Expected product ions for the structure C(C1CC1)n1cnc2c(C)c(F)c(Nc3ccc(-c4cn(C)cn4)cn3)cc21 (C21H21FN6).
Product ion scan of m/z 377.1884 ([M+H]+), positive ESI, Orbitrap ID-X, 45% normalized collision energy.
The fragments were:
303.1356  1.000,
357.1824  0.517,
302.1280  0.459,
315.1357  0.434,
323.1418  0.369,
377.1889  0.348,
173.0825  0.345,
307.1107  0.201,
316.1437  0.163,
55.0542  0.151,
335.1419  0.150,
321.1264  0.137,
334.1346  0.058,
146.0716  0.057,
342.1594  0.052,
329.1508  0.044
